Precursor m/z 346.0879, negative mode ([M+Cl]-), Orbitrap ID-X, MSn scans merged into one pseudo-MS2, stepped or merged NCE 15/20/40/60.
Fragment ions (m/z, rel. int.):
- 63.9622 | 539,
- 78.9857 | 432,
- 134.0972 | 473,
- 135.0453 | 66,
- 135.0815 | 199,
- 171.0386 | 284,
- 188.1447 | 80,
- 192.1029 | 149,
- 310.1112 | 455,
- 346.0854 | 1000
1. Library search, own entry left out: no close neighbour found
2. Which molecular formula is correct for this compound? C15H21NO4S
3. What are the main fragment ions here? 310.1112 C15H20NO4S-, 135.0815 C9H11O-, 134.0972 C9H12N-, 78.9857 CH3O2S-, 63.9622 O2S-
4. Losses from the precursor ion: ClH (hydrogen chloride) to 310.1112
5. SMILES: C1CS(=O)(=O)CC1NC(=O)COc1ccc(C(C)C)cc1
